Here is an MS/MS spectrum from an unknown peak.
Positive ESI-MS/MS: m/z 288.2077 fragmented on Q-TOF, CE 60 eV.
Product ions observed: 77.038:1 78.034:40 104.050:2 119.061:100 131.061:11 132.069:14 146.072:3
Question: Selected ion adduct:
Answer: [M+H]+
Question: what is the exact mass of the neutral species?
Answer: 287.1998
Question: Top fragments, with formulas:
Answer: 132.069 C8H8N2+, 119.061 C7H7N2+, 78.034 C5H4N+
Question: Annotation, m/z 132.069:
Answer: C8H8N2+
Question: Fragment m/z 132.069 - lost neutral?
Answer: C9H18NO
Question: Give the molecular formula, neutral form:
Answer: C17H25N3O
Question: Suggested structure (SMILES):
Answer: O1CCC(CNCc2cccc3nccn23)C1C(C)(C)C
